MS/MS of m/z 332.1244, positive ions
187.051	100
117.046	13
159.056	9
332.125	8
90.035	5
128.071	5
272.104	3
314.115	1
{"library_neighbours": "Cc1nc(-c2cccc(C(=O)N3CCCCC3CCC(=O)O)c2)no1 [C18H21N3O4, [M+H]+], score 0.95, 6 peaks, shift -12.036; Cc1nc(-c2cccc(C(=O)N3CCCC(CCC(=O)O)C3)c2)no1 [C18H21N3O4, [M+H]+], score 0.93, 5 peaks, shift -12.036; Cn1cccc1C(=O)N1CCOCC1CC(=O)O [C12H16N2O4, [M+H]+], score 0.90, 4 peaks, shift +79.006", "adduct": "[M+H]+", "neutral_mass": "331.1168", "formula": "C16H17N3O5", "smiles": "Cc1nc(-c2cccc(C(=O)N3CCOC(CC(=O)O)C3)c2)no1", "name": "2-{4-[3-(5-methyl-1,2,4-oxadiazol-3-yl)benzoyl]morpholin-2-yl}acetic acid", "instrument": "Bruker timsTOF Pro 2", "collision_energy": "20/40/60 eV combined", "ccs": "177.9"}
